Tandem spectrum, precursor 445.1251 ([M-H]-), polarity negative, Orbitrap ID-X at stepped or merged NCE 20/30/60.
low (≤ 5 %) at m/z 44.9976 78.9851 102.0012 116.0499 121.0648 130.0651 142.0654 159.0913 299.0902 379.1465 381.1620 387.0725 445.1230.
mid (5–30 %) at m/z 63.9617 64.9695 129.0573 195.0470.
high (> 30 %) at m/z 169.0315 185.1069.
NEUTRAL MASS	446.1334
FORMULA	C22H26N2O4S2
FRAGMENTS	195.0470 C10H11O2S-; 185.1069 C12H13N2-; 169.0315 C8H9O2S-; 159.0913 C10H11N2-; 129.0573 C9H7N-; 78.9851 CH3O2S-; 64.9695 HO2S-; 63.9617 O2S-
SMILES	CCc1ccc(S(=O)(=O)C2CS(=O)(=O)CC2NCCc2c[nH]c3ccccc23)cc1
